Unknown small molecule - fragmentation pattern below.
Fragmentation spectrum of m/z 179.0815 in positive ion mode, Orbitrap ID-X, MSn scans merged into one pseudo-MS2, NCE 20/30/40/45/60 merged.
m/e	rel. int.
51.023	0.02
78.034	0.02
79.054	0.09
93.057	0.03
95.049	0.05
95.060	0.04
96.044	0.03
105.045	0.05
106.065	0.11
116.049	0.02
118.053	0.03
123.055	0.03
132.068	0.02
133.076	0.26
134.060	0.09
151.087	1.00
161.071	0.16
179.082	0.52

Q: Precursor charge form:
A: [M+H]+
Q: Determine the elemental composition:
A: C9H10N2O2
Q: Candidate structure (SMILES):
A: O=C(O)c1ccc2c(n1)CCCN2
